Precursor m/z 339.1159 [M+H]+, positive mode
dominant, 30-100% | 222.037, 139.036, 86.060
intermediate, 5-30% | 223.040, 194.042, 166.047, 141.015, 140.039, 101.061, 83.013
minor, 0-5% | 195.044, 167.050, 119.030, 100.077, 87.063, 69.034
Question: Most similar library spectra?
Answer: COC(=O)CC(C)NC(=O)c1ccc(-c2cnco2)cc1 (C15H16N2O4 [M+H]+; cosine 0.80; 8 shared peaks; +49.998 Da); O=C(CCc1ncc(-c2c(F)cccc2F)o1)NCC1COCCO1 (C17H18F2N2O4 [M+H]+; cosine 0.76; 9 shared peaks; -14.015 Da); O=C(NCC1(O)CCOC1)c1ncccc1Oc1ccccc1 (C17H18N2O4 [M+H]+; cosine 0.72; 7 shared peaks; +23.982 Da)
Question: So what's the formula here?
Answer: C16H16F2N2O4
Question: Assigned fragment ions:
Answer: 222.037 C11H6F2NO2+; 194.042 C10H6F2NO+; 166.047 C9H6F2N+; 101.061 C5H9O2+; 86.060 C4H8NO+; 83.013 C4H3O2+
Question: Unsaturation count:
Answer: 9
Question: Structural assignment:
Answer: COC(=O)CCCNC(=O)Cc1coc(-c2ccc(F)c(F)c2)n1
Question: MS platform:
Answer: Bruker timsTOF Pro 2
Question: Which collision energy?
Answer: 40 eV
Question: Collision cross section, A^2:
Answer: 178.5
